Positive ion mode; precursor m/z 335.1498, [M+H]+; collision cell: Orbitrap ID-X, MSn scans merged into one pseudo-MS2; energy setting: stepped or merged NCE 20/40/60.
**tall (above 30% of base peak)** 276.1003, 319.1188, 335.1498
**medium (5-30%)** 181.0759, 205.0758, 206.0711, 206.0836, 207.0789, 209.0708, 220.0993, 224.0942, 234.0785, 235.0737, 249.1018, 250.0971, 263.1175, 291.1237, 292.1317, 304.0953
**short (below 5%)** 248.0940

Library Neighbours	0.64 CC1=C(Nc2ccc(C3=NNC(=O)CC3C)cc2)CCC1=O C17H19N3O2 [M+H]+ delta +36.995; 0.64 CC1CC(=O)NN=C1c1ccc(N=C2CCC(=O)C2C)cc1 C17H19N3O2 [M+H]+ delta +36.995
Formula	C19H18N4O2
Fragments	319.1188 C18H15N4O2+, 250.0971 C15H12N3O+, 224.0942 C14H12N2O+
Rdbe	13
Class	Phenylbenzimidazoles
Smiles	COc1ccc(-c2nc3ccc(C4=NNC(=O)CC4C)cc3[nH]2)cc1
Name	pimobendan
